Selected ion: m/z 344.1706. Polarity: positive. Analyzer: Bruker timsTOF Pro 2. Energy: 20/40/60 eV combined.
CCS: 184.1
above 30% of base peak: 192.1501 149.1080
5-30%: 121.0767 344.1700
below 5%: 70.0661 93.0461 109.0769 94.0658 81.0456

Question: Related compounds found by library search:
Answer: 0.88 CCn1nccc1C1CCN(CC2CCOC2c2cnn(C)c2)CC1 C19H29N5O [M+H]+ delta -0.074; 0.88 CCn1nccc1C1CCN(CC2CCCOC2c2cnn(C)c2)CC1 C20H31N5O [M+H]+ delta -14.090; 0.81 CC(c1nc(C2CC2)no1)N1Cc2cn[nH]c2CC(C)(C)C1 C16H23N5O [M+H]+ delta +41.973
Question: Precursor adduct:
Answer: [M+H]+
Question: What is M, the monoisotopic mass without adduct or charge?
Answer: 343.1620
Question: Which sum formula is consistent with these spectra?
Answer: C15H20F3N5O
Question: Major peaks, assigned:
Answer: 70.0661 C4H8N+
Question: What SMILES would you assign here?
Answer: CCn1cc(C2CCN(Cc3nc(CC(F)(F)F)no3)CC2)cn1
